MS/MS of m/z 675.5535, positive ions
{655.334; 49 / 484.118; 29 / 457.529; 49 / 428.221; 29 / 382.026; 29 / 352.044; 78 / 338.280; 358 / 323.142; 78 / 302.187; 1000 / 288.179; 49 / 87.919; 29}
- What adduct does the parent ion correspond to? [2M+H]+
- Candidate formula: C19H35N3O2
- Peak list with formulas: 338.280 C19H36N3O2+
- Write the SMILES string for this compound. CC(C)N1CCN(C2CCN(C(=O)CC3(O)CCCCC3)C2)CC1
- Instrument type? Bruker timsTOF Pro 2
- CE: 40 eV
- CCS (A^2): 256.2
